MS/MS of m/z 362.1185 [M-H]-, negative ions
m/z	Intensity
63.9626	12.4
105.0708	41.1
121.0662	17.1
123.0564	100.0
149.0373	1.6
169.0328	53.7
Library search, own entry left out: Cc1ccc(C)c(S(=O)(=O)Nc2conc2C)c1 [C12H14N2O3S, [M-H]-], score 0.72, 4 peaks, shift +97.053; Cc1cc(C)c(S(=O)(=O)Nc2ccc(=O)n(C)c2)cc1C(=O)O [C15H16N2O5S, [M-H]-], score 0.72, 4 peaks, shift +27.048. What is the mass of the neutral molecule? 363.1253. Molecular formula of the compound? C17H21N3O4S. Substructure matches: amide, sulfonamide, benzene ring, pyridine. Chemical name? N-(2-hydroxy-6-methylpyridin-3-yl)-2-(N-methyl-3,4-dimethylbenzenesulfonamido)acetamide. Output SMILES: n1c(C)ccc(NC(=O)CN(C)S(=O)(=O)c2ccc(C)c(C)c2)c1O. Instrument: Bruker timsTOF Pro 2. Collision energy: 60 eV. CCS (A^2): 176.3.
